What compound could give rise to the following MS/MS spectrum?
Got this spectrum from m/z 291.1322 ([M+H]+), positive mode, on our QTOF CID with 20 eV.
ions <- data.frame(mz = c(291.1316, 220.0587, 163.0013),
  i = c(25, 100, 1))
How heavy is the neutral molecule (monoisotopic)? 290.1242
Deduce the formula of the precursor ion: C13H18F3N2O2+
Fragment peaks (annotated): 220.0587 C9H9F3NO2+
Assignment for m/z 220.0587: C9H9F3NO2+
In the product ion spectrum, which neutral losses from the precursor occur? C4H9N (pyrrolidine) to 220.0587
Determine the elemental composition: C13H17F3N2O2
In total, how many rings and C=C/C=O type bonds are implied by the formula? 5
What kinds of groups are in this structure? amide, tertiary amine, pyrrolidine, furan, trifluoromethyl
Suggested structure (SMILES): CN(CCN1CCCC1)C(=O)c1ccoc1C(F)(F)F
